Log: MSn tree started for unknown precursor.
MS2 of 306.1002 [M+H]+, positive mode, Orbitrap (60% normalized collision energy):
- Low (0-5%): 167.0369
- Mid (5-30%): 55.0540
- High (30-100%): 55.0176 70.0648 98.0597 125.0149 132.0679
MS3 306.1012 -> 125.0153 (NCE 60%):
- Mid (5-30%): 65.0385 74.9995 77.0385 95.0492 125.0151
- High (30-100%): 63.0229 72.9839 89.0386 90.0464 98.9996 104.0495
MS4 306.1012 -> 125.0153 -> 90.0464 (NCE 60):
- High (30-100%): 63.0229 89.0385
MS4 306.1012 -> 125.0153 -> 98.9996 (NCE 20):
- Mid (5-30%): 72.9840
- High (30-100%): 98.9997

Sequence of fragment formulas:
C15H17ClN3O2+ -(C8H11N3O2)-> C7H6Cl+ -(Cl)-> C7H6+
C15H17ClN3O2+ -(C8H11N3O2)-> C7H6Cl+ -(C2H2)-> C5H4Cl+
1. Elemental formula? C15H16ClN3O2
2. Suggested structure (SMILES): O=C1CCCC(Cc2nc(Cc3cccc(Cl)c3)no2)N1
